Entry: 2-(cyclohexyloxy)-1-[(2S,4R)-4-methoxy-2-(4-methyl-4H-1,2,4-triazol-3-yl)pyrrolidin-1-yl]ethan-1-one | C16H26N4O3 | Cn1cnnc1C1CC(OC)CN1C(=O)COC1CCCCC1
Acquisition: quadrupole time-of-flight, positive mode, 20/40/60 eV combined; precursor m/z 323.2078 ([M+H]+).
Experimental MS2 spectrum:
#Product m/z	rel_int %	Ion
68.050	3	C4H6N+
83.086	2	C6H11+
84.056	20	C3H6N3+
100.076	24	C5H10NO+
130.087	2	C6H12NO2+
158.082	6	C7H12NO3+
183.125	6	C8H15N4O+
223.120	4	C10H15N4O2+
241.129	100	C10H17N4O3+
323.207	29	C16H27N4O3+
Ion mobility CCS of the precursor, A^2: 180.3
